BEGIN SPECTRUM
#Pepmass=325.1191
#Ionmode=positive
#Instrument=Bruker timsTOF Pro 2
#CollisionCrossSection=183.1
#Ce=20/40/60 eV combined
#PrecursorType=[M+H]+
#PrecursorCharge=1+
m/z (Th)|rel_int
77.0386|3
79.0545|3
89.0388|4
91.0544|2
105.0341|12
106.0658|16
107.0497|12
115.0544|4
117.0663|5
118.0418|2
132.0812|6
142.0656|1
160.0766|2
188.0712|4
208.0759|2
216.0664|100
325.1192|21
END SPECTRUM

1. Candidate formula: C18H16N2O4
2. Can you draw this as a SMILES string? O=C(Nc1ccccc1O)c1ccc(CN2C(=O)CCC2=O)cc1
